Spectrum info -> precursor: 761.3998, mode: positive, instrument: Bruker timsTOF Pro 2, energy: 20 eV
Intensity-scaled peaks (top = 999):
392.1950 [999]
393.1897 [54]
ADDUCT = [2M+Na]+
FORMULA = C21H27N3O3
